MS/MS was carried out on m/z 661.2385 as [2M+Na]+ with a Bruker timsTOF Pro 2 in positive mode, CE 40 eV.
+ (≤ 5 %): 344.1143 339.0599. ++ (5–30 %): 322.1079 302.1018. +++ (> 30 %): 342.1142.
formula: C15H15F2N5O
